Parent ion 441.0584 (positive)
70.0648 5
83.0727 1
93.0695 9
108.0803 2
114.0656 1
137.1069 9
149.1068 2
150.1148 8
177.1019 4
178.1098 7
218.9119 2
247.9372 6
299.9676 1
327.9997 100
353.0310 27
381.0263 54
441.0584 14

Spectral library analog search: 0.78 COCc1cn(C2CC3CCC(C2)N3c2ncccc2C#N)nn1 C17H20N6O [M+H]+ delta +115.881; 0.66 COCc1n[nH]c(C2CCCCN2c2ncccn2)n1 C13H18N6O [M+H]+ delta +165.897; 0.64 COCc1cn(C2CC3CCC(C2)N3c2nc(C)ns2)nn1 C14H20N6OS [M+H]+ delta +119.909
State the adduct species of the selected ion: [M+H]+
What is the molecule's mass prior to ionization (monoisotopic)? 440.0518
What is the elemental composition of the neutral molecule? C17H21BrN4O3S
What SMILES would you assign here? COCc1cn(C2CC3CCC(C2)N3S(=O)(=O)c2ccccc2Br)nn1
MS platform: Orbitrap ID-X
CE: 20% (normalized)
